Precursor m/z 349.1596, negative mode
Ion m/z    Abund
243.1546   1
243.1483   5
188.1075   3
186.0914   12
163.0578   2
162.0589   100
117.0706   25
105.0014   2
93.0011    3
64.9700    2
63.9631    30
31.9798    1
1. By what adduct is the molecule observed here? [M-H]-
2. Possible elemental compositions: C18H26N2O3S (+1.3 ppm), C15H30N2O3S2 (-8.3 ppm), C15H22N6O4 (-9.6 ppm), C14H27F4O3P (+9.9 ppm); 53 CHNOPSFCl formulas within 10 ppm
3. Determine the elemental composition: C18H26N2O3S
4. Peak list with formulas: 243.1483 C15H19N2O-, 186.0914 C12H12NO-, 162.0589 C6H12NO2S-, 117.0706 C9H9-, 63.9631 O2S-
5. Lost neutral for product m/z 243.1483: C3H6O2S
6. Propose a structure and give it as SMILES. CC(NC(=O)N1CC(C)S(=O)(=O)C(C)C1)c1cccc(C2CC2)c1
7. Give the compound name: N-[1-(3-cyclopropylphenyl)ethyl]-2,6-dimethyl-1,1-dioxo-1lambda6-thiomorpholine-4-carboxamide
8. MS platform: Bruker timsTOF Pro 2
9. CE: 40 eV
10. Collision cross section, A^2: 187.5
